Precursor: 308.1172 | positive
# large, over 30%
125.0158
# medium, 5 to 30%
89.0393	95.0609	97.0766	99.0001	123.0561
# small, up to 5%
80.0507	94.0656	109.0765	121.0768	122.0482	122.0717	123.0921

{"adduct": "[M+H]+", "candidate_formulas": "C12H19ClFN3O3 (+0.1 ppm), C7H20Cl2FN7O (+2.9 ppm), C15H18ClN3O2 (+3.8 ppm), C8H12F3N9O (-5.8 ppm), C9H17N5O7 (-9.4 ppm); 41 CHNOPSFCl formulas within 10 ppm", "formula": "C15H18ClN3O2", "precursor_ion": "C15H19ClN3O2+", "rdbe": "8", "smiles": "Cc1nn(CCO)c(C)c1C(=O)NCc1ccccc1Cl", "instrument": "Bruker timsTOF Pro 2", "collision_energy": "60 eV"}
